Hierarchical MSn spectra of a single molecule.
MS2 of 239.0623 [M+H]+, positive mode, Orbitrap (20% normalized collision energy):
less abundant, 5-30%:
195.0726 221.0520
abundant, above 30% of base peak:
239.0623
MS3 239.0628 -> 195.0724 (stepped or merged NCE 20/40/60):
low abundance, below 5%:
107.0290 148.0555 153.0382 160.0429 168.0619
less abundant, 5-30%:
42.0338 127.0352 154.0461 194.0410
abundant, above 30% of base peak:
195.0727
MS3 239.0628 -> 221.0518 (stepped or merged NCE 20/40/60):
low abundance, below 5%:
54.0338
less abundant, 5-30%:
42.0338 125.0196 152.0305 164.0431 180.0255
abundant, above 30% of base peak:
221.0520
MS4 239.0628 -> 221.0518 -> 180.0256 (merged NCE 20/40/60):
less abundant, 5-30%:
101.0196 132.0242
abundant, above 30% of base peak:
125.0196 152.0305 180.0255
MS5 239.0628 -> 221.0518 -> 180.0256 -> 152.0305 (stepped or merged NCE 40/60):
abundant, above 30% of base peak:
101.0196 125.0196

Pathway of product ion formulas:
C11H9F2N2O2+ -(CO2)-> C10H9F2N2+
C11H9F2N2O2+ -(H2O)-> C11H7F2N2O+ -(C2H3N)-> C9H4F2NO+ -(CO)-> C8H4F2N+
Q: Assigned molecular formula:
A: C11H8F2N2O2
Q: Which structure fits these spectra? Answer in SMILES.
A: Cn1cc(C(=O)O)c(-c2ccc(F)cc2F)n1
Q: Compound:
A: 3-(2,4-difluorophenyl)-1-methyl-1H-pyrazole-4-carboxylic acid
